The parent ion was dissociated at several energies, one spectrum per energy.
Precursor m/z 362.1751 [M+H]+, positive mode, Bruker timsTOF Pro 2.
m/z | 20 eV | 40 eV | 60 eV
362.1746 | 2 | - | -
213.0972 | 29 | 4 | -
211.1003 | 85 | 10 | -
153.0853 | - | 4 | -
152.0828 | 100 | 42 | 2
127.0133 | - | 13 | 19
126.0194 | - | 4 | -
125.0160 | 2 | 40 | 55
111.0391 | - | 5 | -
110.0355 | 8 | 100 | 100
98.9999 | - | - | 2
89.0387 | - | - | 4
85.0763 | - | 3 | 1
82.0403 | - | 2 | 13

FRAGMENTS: 211.1003 C11H16ClN2+, 125.0160 C7H6Cl+, 110.0355 C4H4N3O+, 82.0403 C3H4N3+
FORMULA: C18H24ClN5O
SMILES: CC(C)n1ccc(NC(=O)N2CCN(Cc3ccc(Cl)cc3)CC2)n1
